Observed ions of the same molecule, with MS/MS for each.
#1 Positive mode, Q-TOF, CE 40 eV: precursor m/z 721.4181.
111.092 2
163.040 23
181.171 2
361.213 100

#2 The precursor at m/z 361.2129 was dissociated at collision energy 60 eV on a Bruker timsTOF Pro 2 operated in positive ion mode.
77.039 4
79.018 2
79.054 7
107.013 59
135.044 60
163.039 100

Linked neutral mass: 360.2054 from 721.4181 as [2M+H]+, 360.2056 from 361.2129 as [M+H]+
FORMULA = C20H28N2O4
FRAGMENTS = from the [M+H]+ precursor, 163.039 C9H7O3+; 135.044 C8H7O2+; 107.013 C6H3O2+; 79.054 C6H7+; 77.039 C6H5+
SMILES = C(=O)(NC(C)C(C)C)C1CCN(C(=O)c2ccc3c(c2)OCCO3)CC1
